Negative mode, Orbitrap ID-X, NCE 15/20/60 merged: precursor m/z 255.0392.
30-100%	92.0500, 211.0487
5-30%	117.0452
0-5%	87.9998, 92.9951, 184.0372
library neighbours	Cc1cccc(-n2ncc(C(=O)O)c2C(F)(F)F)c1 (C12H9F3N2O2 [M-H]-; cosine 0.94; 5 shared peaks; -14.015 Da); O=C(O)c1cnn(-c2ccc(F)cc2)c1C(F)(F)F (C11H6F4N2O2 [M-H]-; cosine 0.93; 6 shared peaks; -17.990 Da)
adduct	[M-H]-
formula	C11H7F3N2O2
precursor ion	C11H6F3N2O2-
neutral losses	CO2 (carbon dioxide) to 211.0487
groups	carboxylic acid, benzene ring, pyrazole, trifluoromethyl
smiles	O=C(O)c1cnn(-c2ccccc2)c1C(F)(F)F
